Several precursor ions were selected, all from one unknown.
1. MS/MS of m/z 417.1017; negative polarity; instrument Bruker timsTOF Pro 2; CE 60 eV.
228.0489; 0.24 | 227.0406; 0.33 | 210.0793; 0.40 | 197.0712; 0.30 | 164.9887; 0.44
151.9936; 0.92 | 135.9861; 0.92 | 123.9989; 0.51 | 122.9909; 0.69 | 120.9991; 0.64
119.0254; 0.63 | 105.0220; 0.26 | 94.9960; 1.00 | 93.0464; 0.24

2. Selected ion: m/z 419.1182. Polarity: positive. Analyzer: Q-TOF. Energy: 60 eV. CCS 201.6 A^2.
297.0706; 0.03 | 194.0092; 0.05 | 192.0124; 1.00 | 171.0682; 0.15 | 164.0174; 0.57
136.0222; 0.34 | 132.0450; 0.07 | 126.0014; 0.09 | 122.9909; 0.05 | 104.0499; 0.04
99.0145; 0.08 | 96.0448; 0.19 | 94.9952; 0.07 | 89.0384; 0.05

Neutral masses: 418.1090 from 417.1017 as [M-H]-, 418.1109 from 419.1182 as [M+H]+.
Formula	C22H18N4O3S
Fragments	from the [M+H]+ precursor, 192.0124 C9H6NO2S+; 164.0174 C8H6NOS+; 136.0222 C7H6NS+; 99.0145 C4H5NS+; 96.0448 C5H6NO+
Smiles	c1(-c2cc(C(=O)NCc3ccc(C(=O)Nc4ccncc4)cc3)co2)csc(C)n1
